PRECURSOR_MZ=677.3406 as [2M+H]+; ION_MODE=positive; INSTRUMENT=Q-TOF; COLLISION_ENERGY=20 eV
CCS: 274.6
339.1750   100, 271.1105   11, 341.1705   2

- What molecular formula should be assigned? C17H26N2O3S
- Product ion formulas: 271.1105 C12H19N2O3S+
- Structure, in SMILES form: CCC(CC)C(=O)Nc1ccc(S(=O)(=O)NC2CCCC2)cc1
